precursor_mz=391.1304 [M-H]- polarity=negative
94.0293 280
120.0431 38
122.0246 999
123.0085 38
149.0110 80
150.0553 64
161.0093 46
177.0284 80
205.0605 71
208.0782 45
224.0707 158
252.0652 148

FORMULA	C22H20N2O5
FRAGMENTS	252.0652 C15H10NO3-; 224.0707 C14H10NO2-; 149.0110 C7H3NO3-; 122.0246 C6H4NO2-; 94.0293 C5H4NO-
SMILES	O=C(NC(Cc1ccccc1)C(=O)Nc1ccc2c(c1)OCCO2)c1ccco1
INSTRUMENT	Bruker timsTOF Pro 2
COLLISION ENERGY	60 eV
CCS	198.2
